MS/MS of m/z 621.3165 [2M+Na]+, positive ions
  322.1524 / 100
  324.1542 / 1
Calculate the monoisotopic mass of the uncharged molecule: 299.1634
From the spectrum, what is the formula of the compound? C17H21N3O2
Parent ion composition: C34H42N6NaO4+
Major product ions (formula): 322.1524 C17H21N3NaO2+
Instrument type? Bruker timsTOF Pro 2
Collision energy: stepped 20/40/60 eV
Collision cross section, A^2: 239.2
